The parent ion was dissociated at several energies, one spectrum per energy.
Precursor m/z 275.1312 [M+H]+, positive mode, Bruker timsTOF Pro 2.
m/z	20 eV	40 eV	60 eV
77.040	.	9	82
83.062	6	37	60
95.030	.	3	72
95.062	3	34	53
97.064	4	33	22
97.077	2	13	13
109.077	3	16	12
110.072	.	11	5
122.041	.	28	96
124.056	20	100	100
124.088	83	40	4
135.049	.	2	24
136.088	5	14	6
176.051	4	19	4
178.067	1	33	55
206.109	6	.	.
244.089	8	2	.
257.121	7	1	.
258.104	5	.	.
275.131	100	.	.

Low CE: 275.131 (C14H16FN4O+) most intense. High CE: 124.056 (C7H7FN+) most intense.
fragments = 178.067 C10H9FNO+, 176.051 C10H7FNO+, 135.049 C8H6FN+, 124.056 C7H7FN+, 122.041 C7H5FN+, 95.030 C6H4F+, 83.062 C4H7N2+
formula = C14H15FN4O
smiles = c1cccc(N2CCC(Nc3cnn(C)c3)C2=O)c1F
